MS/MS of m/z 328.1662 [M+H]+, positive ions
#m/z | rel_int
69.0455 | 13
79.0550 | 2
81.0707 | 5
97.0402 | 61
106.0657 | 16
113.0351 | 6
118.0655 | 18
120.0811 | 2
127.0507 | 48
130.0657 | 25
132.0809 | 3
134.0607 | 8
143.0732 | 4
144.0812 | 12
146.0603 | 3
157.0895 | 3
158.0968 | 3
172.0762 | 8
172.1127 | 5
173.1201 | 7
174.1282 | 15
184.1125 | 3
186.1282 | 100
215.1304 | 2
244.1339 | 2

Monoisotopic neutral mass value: 327.1583. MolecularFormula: C18H21N3O3. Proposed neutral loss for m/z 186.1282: C5H6N2O3. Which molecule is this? 1-{1',2'-dihydrospiro[cyclopentane-1,3'-indol]-1'-yl}-2-[(3-methyl-1,2,4-oxadiazol-5-yl)methoxy]ethan-1-one. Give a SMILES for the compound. Cc1noc(COCC(=O)N2CC3(CCCC3)c3ccccc32)n1. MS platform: Bruker timsTOF Pro 2. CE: 40 eV. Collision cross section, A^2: 179.7.
